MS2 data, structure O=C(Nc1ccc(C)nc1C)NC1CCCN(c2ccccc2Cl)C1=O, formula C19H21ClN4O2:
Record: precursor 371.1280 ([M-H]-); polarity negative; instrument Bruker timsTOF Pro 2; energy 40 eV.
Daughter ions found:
# m/z;INTENSITY;Annotation
121.0747;20;
121.0783;60;
126.0119;100;C6H5ClN-
186.1038;14;C11H12N3-
188.1178;23;C11H14N3-
201.1041;9;C12H13N2O-
203.0680;38;
